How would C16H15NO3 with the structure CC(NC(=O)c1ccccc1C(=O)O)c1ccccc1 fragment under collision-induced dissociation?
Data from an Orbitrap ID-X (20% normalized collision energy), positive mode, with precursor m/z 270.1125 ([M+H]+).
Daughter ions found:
mz <- c(105.0697, 148.0392, 149.0232, 166.0498)
height <- c(1.00, 0.18, 0.32, 0.09)
ann <- c("C8H9+", "C8H6NO2+", "C8H5O3+", "C8H8NO3+")
